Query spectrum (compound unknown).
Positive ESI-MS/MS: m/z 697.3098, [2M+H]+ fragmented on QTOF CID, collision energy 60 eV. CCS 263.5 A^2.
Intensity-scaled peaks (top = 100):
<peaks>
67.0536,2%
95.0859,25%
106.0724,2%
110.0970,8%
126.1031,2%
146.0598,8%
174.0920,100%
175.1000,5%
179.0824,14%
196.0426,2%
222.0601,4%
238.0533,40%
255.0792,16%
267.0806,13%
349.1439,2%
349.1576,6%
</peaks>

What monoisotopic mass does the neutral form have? 348.1508
Note: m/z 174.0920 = C11H12NO+
Elemental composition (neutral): C18H24N2O3S
Note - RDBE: 8
Groups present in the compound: amide, sulfonamide, benzene ring
SMILES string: C(NS(=O)(=O)c1ccc2c(c1)N(C(C)=O)CCC2)C1CC=CCC1
What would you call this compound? 1-acetyl-N-[(cyclohex-3-en-1-yl)methyl]-1,2,3,4-tetrahydroquinoline-7-sulfonamide
